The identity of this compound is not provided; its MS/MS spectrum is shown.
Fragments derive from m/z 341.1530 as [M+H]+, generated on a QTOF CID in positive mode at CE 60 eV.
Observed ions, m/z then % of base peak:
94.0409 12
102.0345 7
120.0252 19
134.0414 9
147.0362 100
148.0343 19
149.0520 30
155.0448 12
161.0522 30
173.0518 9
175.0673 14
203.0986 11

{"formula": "C17H17FN6O", "smiles": "O=C(NC1CCCN(c2ccc(C#N)cc2F)C1)c1nccnc1N"}
